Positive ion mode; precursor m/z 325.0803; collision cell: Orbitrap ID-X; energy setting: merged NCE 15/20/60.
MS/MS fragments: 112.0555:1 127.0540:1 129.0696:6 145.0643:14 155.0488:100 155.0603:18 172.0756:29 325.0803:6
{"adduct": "[M+H]+", "formula": "C18H13FN2OS", "smiles": "c1cccc(NC(=S)NC(=O)c2ccc3ccccc3c2)c1F"}
